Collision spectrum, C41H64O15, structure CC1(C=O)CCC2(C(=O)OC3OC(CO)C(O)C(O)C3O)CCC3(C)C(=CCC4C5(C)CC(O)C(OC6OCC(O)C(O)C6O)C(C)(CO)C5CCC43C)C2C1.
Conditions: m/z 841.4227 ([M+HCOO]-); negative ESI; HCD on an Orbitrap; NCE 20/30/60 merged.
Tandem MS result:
59.014 65 C2H3O2-
71.013 70 C3H3O2-
89.024 44 C3H5O3-
113.024 35 C5H5O3-
161.045 29 C6H9O5-
633.363 100 C35H53O10-
